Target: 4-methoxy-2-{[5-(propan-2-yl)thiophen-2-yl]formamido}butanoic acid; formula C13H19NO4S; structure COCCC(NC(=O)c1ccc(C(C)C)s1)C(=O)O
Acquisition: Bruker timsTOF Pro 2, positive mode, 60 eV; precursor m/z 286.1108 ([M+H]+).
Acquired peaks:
m/z;intensidad
110.0195;100
91.0547;74
138.0141;56
125.0420;55
153.0370;44
97.0112;22
84.0036;21
109.0112;14
81.0692;8
96.0021;8
124.0339;4
CCS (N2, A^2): 166.0
